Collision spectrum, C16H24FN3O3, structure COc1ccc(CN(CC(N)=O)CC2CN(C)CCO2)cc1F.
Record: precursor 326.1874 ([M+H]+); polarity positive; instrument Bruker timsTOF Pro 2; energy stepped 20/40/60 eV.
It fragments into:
BIG PEAKS, >30%: 139.0558
MID-SIZE PEAKS, 5-30%: 77.0390, 105.0343, 326.1874
SMALL PEAKS, <5%: 96.0372, 109.0451
Collision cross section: 170.3
